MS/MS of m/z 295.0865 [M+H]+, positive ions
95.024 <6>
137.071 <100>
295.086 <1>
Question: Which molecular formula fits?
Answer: C12H14N4O3S
Question: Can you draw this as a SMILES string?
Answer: CCCn1cc(C(=O)NCc2nc(C(=O)O)cs2)cn1
Question: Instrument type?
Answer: Bruker timsTOF Pro 2
Question: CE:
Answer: 20 eV
Question: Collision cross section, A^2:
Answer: 171.0
